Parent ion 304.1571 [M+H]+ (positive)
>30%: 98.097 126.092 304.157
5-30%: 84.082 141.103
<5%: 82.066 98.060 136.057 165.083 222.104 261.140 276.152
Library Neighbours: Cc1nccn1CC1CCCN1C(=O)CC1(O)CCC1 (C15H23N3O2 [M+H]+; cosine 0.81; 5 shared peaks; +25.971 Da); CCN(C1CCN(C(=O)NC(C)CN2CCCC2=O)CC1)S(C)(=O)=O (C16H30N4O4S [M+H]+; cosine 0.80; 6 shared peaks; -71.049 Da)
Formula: C15H18FN5O
Fragments: 126.092 C7H12NO+, 98.097 C6H12N+, 84.082 C5H10N+
Smiles: Cc1cc(-c2nnn(CC(=O)N(C)CC3CC3)n2)ccc1F
Instrument: Bruker timsTOF Pro 2
Collision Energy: 20/40/60 eV combined
Ccs: 177.5
